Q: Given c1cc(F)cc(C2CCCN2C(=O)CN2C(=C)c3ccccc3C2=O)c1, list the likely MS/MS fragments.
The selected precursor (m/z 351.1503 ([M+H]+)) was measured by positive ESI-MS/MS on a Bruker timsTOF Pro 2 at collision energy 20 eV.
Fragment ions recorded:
158.061 (100), 166.103 (11), 186.056 (86), 351.151 (27)
CCS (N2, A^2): 178.4
